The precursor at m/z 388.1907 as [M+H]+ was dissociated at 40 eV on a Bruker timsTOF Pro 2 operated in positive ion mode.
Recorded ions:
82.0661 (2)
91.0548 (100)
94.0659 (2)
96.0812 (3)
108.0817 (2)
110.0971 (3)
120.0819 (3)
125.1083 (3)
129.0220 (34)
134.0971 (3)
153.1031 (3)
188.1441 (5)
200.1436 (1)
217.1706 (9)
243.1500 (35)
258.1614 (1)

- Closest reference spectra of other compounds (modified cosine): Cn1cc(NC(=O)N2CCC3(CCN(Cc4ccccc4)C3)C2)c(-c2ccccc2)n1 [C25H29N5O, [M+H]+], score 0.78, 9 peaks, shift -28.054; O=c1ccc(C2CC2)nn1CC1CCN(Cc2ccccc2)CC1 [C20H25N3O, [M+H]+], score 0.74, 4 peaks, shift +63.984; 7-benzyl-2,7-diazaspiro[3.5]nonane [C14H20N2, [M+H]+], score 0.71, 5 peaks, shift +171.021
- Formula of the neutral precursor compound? C20H26ClN5O
- What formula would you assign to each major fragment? 243.1500 C15H19N2O+; 217.1706 C14H21N2+; 188.1441 C13H18N+; 153.1031 C8H13N2O+; 134.0971 C9H12N+; 129.0220 C5H6ClN2+; 110.0971 C7H12N+; 91.0548 C7H7+
- Give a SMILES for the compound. Cn1cc(Cl)c(CNC(=O)N2CCC3(CCN(Cc4ccccc4)C3)C2)n1
